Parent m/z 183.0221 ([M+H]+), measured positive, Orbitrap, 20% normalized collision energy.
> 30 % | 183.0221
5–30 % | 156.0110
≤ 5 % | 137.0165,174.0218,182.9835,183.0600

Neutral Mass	182.0150
Candidate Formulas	C7H6N2O2S (-1.0 ppm), C6H8ClFO3 (+1.2 ppm), C5H8FO4P (+2.2 ppm), C7H3F5 (-3.7 ppm)
Formula	C7H6N2O2S
Precursor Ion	C7H7N2O2S+
Smiles	c1(C(=O)O)sc2cncn2c1C
